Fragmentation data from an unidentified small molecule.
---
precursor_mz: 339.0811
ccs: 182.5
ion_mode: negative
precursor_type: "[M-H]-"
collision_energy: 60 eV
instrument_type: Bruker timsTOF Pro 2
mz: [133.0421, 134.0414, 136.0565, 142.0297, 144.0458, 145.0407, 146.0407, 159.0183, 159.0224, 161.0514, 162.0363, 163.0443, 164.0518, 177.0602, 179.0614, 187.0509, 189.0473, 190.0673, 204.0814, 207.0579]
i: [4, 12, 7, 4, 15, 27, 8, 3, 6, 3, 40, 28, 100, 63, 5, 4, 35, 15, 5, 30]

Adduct [M-H]- -> M = 339.0811 + 1.0073 = 340.0884 Da
Formula: C15H17FN2O4S, -2.7 ppm, RDBE 8 (one of 94 candidates at 10 ppm).
How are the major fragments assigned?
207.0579 C10H8FN2O2-, loss of C5H8O2S
190.0673 C11H9FNO-, loss of C4H7NO3S
189.0473 C10H6FN2O-, loss of C5H10O3S
164.0518 C9H7FNO-, loss of C6H9NO3S
162.0363 C9H5FNO-, loss of C6H11NO3S
145.0407 C8H5N2O-, loss of C7H11FO3S
144.0458 C9H6NO-, loss of C6H10FNO3S
Substructure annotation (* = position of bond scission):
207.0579 *NC(=O)c1cc2c(cc1F)NC(=O)CC2
164.0518 *c1cc2c(cc1F)NC(=O)CC2
162.0363 *c1cc2c(cc1F)NC(=O)CC2
144.0458 *c1cc2c(cc1*)NC(=O)CC2
The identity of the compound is CC1(NC(=O)c2cc3c(cc2F)NC(=O)CC3)CCS(=O)(=O)C1, formula C15H17FN2O4S.
